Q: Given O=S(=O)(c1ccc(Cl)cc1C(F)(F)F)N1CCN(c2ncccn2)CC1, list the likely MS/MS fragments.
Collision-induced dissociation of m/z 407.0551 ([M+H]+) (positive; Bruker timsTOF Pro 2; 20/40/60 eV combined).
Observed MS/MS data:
> 68.050=0.08 C4H6N+
> 96.056=1.00
> 109.064=0.07
> 120.056=0.11
> 121.064=0.09
> 122.072=0.16
> 164.107=0.05
> 407.056=0.73 C15H15ClF3N4O2S+
